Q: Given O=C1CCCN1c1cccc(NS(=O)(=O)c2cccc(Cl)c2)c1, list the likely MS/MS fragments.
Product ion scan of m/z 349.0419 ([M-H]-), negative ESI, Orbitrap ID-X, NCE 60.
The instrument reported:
# m/z;Relative
84.045;28
90.034;33
126.995;47
174.079;212
174.962;26
175.087;1000
200.026;59
285.079;65
349.041;74
